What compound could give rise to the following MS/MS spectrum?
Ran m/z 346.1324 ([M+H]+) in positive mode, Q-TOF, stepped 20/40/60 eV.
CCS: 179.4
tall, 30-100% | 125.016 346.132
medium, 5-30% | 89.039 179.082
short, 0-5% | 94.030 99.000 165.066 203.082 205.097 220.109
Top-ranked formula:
C18H20ClN3O2
2D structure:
O=C(c1cccc(=O)[nH]1)N1CCCN(Cc2ccc(Cl)cc2)CC1
